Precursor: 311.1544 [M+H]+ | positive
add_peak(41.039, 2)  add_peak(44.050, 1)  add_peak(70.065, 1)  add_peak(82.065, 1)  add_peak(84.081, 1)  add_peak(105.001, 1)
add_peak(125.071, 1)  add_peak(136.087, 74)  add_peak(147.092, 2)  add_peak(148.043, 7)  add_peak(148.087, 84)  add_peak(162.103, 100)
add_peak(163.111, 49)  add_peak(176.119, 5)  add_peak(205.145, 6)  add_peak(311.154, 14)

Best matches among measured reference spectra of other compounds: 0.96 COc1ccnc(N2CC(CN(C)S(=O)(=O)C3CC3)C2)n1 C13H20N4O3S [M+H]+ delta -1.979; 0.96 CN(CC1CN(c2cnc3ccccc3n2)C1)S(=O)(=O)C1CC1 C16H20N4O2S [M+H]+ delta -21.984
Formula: C14H22N4O2S
Formula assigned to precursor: C14H23N4O2S+
Please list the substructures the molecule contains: sulfonamide; pyrimidine
Structure, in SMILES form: Cc1cc(C)nc(N2CC(CN(C)S(=O)(=O)C3CC3)C2)n1
Which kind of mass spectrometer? Orbitrap ID-X
Energy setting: 45% (normalized)
